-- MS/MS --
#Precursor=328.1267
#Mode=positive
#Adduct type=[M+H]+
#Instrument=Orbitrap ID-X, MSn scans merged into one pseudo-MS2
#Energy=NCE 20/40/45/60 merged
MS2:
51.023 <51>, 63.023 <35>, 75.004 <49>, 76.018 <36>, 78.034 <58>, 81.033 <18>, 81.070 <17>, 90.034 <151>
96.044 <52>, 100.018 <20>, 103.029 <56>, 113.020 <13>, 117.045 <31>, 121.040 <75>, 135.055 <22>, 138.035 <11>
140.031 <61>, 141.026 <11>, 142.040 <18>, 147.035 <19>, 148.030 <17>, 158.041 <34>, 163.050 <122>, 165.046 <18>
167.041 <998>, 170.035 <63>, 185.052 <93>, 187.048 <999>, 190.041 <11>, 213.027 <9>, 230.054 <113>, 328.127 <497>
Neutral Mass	327.1195
Formula	C15H16F3N3O2
Precursor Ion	C15H17F3N3O2+
Fragments	230.054 C9H7F3N3O+, 187.048 C8H6F3N2+, 170.035 C9H4N3O+, 167.041 C8H5F2N2+, 117.045 C7H5N2+, 96.044 C5H6NO+, 78.034 C5H4N+, 51.023 C4H3+
Rdbe	8
Smiles	O=C(NC1CCC(O)CC1)c1c(C(F)(F)F)nc2ccccn12
